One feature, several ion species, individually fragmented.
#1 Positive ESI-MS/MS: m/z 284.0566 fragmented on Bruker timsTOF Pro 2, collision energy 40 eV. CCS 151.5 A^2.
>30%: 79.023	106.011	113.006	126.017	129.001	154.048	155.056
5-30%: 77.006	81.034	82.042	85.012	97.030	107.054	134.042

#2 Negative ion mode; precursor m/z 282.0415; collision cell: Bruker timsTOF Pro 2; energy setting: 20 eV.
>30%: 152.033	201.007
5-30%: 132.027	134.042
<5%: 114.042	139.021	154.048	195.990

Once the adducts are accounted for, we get 283.0493 from 284.0566 as [M+H]+; 283.0488 from 282.0415 as [M-H]-.
Molecular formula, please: C10H12F3NO3S. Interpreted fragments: from the [M+H]+ precursor, 154.048 C5H7F3NO+, 134.042 C5H6F2NO+, 126.017 C3H3F3NO+, 106.011 C3H2F2NO+, 77.006 C2H5OS+. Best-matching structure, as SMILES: Cc1occc1S(=O)C(C)C(=O)NCC(F)(F)F.
